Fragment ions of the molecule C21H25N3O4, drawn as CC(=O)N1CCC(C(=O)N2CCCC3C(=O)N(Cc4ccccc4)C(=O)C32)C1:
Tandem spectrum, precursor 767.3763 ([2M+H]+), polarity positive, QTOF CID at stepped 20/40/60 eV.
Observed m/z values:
(98.0604,5) C5H8NO+
(245.1290,16) C14H17N2O2+
(342.1796,2) C19H24N3O3+
(384.1929,100) C21H26N3O4+
CCS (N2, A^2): 262.7
